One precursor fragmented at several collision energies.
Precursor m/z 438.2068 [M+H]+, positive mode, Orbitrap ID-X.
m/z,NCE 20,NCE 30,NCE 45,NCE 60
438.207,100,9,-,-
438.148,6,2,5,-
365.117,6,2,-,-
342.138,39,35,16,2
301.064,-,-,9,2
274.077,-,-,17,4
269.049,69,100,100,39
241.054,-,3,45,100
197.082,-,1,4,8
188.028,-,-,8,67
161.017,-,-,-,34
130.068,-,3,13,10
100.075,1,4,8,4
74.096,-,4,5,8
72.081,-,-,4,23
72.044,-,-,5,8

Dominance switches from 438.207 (C22H28N7OS+) to 241.054 (C12H9N4S+) across the collision energy range.
FRAGMENTS	342.138 C17H20N5OS+, 269.049 C13H9N4OS+, 241.054 C12H9N4S+, 130.068 C6H12NS+, 72.081 C4H10N+
FORMULA	C22H27N7OS
SMILES	CCN(CC)C(=O)CSc1nc2ccccc2c2nc(CCn3nc(C)cc3C)nn12
